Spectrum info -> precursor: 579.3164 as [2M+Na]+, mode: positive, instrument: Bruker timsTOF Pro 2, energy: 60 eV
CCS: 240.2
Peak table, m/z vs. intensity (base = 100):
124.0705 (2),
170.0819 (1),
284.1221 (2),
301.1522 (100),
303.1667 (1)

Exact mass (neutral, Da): 278.1630. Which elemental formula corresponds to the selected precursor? C30H44N4NaO6+. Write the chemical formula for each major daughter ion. 301.1522 C15H22N2NaO3+. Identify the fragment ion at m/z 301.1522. C15H22N2NaO3+. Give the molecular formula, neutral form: C15H22N2O3. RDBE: 6. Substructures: amide, methoxy, benzene ring. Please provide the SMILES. C(N)(=O)C(C)N(CCOC)C(=O)c1cccc(C)c1C.
